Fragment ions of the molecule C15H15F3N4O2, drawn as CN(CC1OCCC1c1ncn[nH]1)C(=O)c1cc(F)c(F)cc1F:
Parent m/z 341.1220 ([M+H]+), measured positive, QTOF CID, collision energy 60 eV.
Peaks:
	78.034	7
	81.014	6
	82.040	10
	83.048	8
	95.061	4
	96.056	6
	107.048	7
	108.056	9
	110.072	10
	122.072	25
	124.087	11
	131.011	58
	134.073	4
	152.084	2
	159.006	100
Collision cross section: 174.4
